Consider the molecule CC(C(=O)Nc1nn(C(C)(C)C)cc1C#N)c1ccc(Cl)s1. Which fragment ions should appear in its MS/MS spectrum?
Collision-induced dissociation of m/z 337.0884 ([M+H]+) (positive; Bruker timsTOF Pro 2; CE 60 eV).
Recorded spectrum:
strong (>30%): 109.011 110.019 144.988
medium (5-30%): 101.016 109.051
weak (<5%): 78.941 107.036 112.008 133.051 135.031 138.014
CCS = 181.2
